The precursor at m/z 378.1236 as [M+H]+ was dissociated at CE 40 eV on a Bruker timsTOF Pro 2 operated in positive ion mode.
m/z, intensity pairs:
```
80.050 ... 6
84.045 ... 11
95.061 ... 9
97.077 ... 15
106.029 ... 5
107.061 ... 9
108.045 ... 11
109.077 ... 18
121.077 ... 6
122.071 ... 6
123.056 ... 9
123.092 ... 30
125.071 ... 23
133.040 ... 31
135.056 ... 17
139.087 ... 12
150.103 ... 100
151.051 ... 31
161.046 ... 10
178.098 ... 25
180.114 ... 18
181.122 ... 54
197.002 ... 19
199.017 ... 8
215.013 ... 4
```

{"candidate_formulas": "C16H19N5O4S (+1.5 ppm), C10H21F2N5O6S (-4.6 ppm), C10H24ClN5O6S (+7.3 ppm); 116 CHNOPSFCl formulas within 10 ppm", "formula": "C16H19N5O4S", "name": "2-(1-ethyl-1H-pyrazol-4-yl)-4-({3-methyl-[1,2]oxazolo[5,4-b]pyridin-5-yl}sulfonyl)morpholine", "smiles": "c1nn(CC)cc1C1CN(S(=O)(=O)c2cnc3onc(C)c3c2)CCO1"}
